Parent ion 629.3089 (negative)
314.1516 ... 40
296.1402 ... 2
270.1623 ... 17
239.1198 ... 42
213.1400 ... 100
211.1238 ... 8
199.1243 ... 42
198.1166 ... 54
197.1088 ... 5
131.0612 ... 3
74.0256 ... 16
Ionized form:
[2M-H]-
What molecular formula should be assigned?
C17H21N3O3
Give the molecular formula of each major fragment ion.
314.1516 C17H20N3O3-, 239.1198 C15H15N2O-, 213.1400 C14H17N2-, 199.1243 C13H15N2-, 198.1166 C13H14N2-
Structure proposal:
O=C(O)CNC(=O)Cn1c(C2CCCCC2)nc2ccccc21
Which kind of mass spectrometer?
Bruker timsTOF Pro 2
CE:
60 eV
Collision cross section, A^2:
250.3
